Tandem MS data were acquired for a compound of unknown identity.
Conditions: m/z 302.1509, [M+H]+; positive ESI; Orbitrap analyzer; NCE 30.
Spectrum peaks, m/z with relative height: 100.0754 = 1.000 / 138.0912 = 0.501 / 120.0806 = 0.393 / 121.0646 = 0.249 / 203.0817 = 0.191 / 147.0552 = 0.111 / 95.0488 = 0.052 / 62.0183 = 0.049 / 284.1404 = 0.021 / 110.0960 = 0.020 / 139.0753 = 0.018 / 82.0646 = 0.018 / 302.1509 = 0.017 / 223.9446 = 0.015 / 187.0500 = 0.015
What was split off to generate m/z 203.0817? C5H9NO
What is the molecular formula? C16H19N3O3
Natural-product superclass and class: Alkaloids / Anthranilic acid alkaloids
Q: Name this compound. Febrifugine
Predicted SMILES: O=C(CC1NCCCC1O)Cn1cnc2ccccc2c1=O
